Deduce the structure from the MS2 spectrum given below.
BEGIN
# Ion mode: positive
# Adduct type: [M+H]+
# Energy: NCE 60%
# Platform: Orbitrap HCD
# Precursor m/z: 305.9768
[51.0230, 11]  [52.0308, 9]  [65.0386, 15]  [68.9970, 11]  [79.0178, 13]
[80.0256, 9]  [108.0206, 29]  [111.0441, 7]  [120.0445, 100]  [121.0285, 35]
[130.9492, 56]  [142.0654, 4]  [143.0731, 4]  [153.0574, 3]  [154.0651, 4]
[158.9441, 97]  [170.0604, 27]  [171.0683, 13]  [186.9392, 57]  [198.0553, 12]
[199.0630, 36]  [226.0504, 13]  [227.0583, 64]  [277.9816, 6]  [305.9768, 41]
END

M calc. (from [M+H]+): 305.9768 - 1.0073 = 304.9695 Da
Elemental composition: C13H8BrNO3, +2.5 ppm, RDBE 10.
Key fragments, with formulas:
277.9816 C12H9BrNO2+, loss of carbon monoxide (CO)
227.0583 C13H9NO3+, loss of a bromine radical (Br)
226.0504 C13H8NO3+, loss of hydrogen bromide (BrH)
199.0630 C12H9NO2+, loss of CBrO
198.0553 C12H8NO2+, loss of CHBrO
65.0386 C5H5+, loss of C8H4BrNO3
Record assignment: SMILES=Oc1ccc(-c2nc3cc(O)cc(Br)c3o2)cc1; formula=C13H8BrNO3
Other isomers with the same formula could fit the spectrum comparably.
